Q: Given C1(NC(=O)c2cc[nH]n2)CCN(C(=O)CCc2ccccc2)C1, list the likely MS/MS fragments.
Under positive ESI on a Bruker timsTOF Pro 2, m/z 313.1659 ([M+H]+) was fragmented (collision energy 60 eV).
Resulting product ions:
strong (>30%): 70.0656 [C4H8N+] 91.0545 [C7H7+] 95.0245 [C4H3N2O+] 105.0702 [C8H9+]
medium (5-30%): 77.0387 [C6H5+] 79.0545 [C6H7+] 87.0922 [C4H11N2+] 103.0546 [C8H7+] 135.0670 [C6H7N4+] 136.0510 [C6H6N3O+]
weak (<5%): 68.0503 [C4H6N+] 81.0451 [C4H5N2+]
CCS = 172.9
